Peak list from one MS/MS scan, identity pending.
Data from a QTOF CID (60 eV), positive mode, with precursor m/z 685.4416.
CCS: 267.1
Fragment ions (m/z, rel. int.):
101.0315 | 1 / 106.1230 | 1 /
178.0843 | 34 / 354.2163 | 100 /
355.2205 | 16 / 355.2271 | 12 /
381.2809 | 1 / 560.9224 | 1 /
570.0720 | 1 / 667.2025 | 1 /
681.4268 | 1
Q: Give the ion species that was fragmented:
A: [2M+Na]+
Q: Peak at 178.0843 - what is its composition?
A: C8H13NNaO2+
Q: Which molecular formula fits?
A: C19H29N3O2
Q: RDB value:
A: 7
Q: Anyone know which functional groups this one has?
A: amide, aniline nitrogen, benzene ring, piperidine
Q: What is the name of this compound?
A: 2,2-dimethyl-N-(2-{[2-(piperidin-1-yl)phenyl]carbamoyl}ethyl)propanamide
Q: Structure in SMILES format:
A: CC(C)(C)C(=O)NCCC(=O)Nc1ccccc1N1CCCCC1
